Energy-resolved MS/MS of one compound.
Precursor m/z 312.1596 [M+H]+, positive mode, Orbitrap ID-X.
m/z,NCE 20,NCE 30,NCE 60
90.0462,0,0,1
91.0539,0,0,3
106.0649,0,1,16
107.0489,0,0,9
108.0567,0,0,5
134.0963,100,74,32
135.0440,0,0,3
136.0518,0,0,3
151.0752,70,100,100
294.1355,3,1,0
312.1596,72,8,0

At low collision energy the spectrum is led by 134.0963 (C9H12N+); at high energy, 151.0752 (C9H11O2+) takes over.
fragments	151.0752 C9H11O2+; 134.0963 C9H12N+; 106.0649 C7H8N+
formula	C19H21NO3
smiles	C1Cc2ccc(NC(=O)Cc3ccc(OC)c(OC)c3)cc2C1
